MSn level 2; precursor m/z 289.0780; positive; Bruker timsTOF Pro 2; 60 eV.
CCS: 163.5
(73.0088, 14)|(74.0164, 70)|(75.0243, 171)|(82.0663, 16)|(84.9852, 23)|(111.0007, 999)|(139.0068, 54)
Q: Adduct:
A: [M+H]+
Q: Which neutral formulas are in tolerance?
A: C12H17ClN2O2S (+2.8 ppm), C18H12N2S (-4.8 ppm), C14H18Cl2O2 (+8.1 ppm); 53 CHNOPSFCl formulas within 10 ppm
Q: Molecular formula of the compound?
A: C12H17ClN2O2S
Q: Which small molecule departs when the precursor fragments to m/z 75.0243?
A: C6H15ClN2O2S
Q: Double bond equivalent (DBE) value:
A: 5
Q: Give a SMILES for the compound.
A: CNC1CCCN(S(=O)(=O)c2ccc(Cl)cc2)C1
